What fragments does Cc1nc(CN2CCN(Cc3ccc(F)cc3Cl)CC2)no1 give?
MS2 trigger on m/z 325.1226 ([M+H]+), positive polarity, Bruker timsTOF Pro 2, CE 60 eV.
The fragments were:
mz,norm. int.,Ion
83.029,2.8,
97.077,2.5,C5H9N2+
98.084,2.4,C5H10N2+
107.030,11.8,C7H4F+
108.038,8.0,C7H5F+
116.991,4.0,
143.007,100.0,C7H5ClF+
162.072,3.8,C10H9FN+
CCS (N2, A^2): 173.6
